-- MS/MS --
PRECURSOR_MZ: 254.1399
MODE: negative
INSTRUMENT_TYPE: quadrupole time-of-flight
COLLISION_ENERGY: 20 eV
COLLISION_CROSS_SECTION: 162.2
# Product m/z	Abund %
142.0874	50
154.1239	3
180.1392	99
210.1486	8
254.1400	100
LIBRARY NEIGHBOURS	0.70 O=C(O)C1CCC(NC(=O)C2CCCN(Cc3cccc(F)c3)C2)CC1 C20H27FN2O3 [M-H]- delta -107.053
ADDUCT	[M-H]-
CANDIDATE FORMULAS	C13H21NO4 (+0.5 ppm), C11H23F2NOS (+1.3 ppm), C8H22ClN5O2 (+3.8 ppm), C14H17N5 (-4.8 ppm), C14H22FNS (+5.8 ppm); 8 CHNOPSFCl formulas within 10 ppm
FORMULA	C13H21NO4
NEUTRAL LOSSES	CO2 (carbon dioxide) to 210.1486
SMILES	O=C(C1CCCOC1)N1CCCC(C)C1C(=O)O
